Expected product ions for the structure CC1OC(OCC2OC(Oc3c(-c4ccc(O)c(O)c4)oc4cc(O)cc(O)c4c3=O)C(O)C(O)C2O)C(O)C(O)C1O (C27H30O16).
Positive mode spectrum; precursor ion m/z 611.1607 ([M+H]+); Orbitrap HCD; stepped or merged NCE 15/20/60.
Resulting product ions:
303.0502 (100, C15H11O7+), 465.1029 (11, C21H21O12+), 85.0280 (8, C4H5O2+), 71.0488 (7, C4H7O+), 129.0543 (5, C6H9O3+), 229.0496 (3), 147.0650 (3, C6H11O4+), 257.0446 (3, C14H9O5+), 153.0180 (2, C7H5O4+), 137.0231 (2, C7H5O3+)
